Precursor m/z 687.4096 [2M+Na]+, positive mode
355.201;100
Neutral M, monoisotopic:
332.2100
Chemical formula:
C19H28N2O3
Instrument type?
Bruker timsTOF Pro 2
Collision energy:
20 eV
Collision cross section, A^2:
267.6
